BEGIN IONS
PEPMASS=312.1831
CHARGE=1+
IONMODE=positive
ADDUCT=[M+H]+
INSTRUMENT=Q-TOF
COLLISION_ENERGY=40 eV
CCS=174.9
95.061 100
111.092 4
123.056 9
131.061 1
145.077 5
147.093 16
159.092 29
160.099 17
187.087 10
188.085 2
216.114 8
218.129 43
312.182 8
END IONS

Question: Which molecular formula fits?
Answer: C17H21N5O
Question: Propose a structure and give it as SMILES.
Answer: c12ccccc1nc(CC)n2CC(=O)N(C)Cc1cnn(C)c1
Question: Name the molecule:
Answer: 2-(2-ethyl-1H-1,3-benzodiazol-1-yl)-N-methyl-N-[(1-methyl-1H-pyrazol-4-yl)methyl]acetamide
